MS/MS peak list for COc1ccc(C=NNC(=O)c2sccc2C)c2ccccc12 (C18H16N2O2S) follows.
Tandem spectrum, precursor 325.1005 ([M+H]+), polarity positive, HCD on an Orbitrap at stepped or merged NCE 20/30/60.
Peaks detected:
{"mzs": [85.0103, 99.0260, 112.0212, 125.0053, 140.0163, 141.0570, 142.0320, 167.0273, 169.0522, 184.0756, 227.0817, 325.1005],
 "intensities": [3, 4, 6, 37, 3, 7, 14, 7, 100, 55, 7, 49]}
